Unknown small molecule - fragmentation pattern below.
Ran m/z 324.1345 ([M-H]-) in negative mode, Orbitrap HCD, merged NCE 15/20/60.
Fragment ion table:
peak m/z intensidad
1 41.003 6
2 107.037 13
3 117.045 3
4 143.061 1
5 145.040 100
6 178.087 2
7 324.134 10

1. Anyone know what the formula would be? C18H19N3O3
2. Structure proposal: CCOc1ccc(NC(=O)CC2Nc3ccccc3NC2=O)cc1
